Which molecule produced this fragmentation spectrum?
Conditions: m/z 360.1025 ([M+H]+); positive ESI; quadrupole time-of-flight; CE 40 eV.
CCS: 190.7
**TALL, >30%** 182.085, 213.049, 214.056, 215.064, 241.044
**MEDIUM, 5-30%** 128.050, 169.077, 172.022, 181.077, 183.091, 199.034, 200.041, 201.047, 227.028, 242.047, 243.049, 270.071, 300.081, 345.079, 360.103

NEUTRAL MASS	359.0940
PRECURSOR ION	C17H18N3O4S+
FRAGMENTS	300.081 C15H14N3O2S+, 241.044 C13H9N2OS+, 227.028 C12H7N2OS+, 215.064 C12H11N2S+, 214.056 C12H10N2S+, 213.049 C12H9N2S+, 200.041 C11H8N2S+, 199.034 C11H7N2S+
FORMULA	C17H17N3O4S
RDBE	11
GROUPS	ester; amide; alcohol; methoxy; benzene ring; thiophene; pyrazole
NAME	methyl (2S)-2-hydroxy-3-({3-methyl-1-phenyl-1H-thieno[2,3-c]pyrazol-5-yl}formamido)propanoate
SMILES	COC(=O)C(O)CNC(=O)c1cc2c(C)nn(-c3ccccc3)c2s1
